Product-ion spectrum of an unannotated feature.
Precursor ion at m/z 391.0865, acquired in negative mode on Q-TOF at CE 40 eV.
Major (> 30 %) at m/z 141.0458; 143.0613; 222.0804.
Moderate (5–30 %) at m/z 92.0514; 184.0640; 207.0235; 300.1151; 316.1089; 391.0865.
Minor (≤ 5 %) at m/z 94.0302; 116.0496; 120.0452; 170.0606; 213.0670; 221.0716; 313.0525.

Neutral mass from [M-H]-: 391.0865 + 1.0073 = 392.0938 Da.
formula_candidates=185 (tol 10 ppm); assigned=C20H16N4O3S; error=-1.4 ppm; rdbe=15
Can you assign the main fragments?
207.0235 C9H7N2O2S-, loss of C11H8N2O
184.0640 C11H8N2O-, loss of C9H7N2O2S
143.0613 C9H7N2-, loss of C11H8N2O3S
141.0458 C9H5N2-, loss of C11H10N2O3S
92.0514 C6H6N-, loss of C14H9N3O3S
Verdict: c1ccccc1-n1cc(S(=O)(=O)Nc2ccc(Oc3ccccn3)cc2)cn1 (formula C20H16N4O3S).
